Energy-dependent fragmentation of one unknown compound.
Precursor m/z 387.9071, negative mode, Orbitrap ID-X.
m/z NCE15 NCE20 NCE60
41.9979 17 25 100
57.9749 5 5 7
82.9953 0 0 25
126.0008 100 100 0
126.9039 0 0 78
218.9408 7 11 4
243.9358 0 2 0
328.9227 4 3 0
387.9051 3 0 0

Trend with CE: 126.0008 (C5H4NOS-) dominant early, 41.9979 (CNO-) dominant late.
By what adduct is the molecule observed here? [M-H]-
MolecularFormula: C11H8IN3OS2
Annotation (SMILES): O=C(NC(=S)Nc1ccc(I)cn1)c1cccs1
Which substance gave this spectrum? N-[(5-iodopyridin-2-yl)carbamothioyl]thiophene-2-carboxamide
